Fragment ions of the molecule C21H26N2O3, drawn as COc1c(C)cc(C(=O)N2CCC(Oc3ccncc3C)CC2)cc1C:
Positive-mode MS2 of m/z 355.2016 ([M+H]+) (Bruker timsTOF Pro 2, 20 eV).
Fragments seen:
mass 110.0610, rel 142, ion C6H8NO+ | mass 163.0762, rel 1000, ion C10H11O2+ | mass 246.1492, rel 216, ion C15H20NO2+ | mass 272.1281, rel 62 | mass 355.2009, rel 49, ion C21H27N2O3+
